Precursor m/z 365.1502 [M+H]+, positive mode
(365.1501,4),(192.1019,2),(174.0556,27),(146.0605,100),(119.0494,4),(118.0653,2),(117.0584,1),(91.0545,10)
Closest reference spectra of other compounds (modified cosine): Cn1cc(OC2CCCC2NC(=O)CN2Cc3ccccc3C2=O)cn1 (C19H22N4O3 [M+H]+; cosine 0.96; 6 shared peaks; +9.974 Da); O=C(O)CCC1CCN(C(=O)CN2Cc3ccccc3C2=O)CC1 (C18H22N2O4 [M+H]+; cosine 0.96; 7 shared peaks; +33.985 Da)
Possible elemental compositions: C21H20N2O4 (+1.7 ppm), C10H23ClF2N6O4 (-2.2 ppm), C10H22F2N4O8 (+6.5 ppm), C13H22ClF5N4 (-6.6 ppm), C18H24N2O4S (-7.6 ppm); 95 CHNOPSFCl formulas within 10 ppm
Neutral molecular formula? C21H20N2O4
Which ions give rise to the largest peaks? 174.0556 C10H8NO2+; 146.0605 C9H8NO+; 119.0494 C8H7O+; 91.0545 C7H7+
Which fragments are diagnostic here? 91.0545 = benzyl/tropylium
Number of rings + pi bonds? 13
Candidate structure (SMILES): O=C(O)C1CN(C(=O)CN2Cc3ccccc3C2=O)CC1c1ccccc1
Instrument: Bruker timsTOF Pro 2
CE: stepped 20/40/60 eV
CCS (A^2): 188.6
